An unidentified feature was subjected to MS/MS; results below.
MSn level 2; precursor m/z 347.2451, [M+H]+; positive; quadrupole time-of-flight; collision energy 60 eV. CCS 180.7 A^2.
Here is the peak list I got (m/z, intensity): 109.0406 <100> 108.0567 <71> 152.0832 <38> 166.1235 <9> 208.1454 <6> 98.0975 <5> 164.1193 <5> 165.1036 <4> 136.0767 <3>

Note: [M+H]+ assumed; M = 347.2451 - 1.0073 = 346.2378 Da.
Mass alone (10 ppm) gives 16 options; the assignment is C19H30N4O2, error +2.7 ppm, RDBE 7.
Key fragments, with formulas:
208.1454 C11H18N3O+, loss of C8H13NO
166.1235 C10H16NO+, loss of C9H15N3O
152.0832 C7H10N3O+, loss of C12H21NO
109.0406 C5H5N2O+, loss of C14H26N2O
108.0567 C5H6N3+, loss of C14H25NO2
The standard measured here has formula C19H30N4O2 and structure CCC(C)n1nc(C(=O)N2CCN(C(=O)C3CC3)CC2(C)C)cc1C.
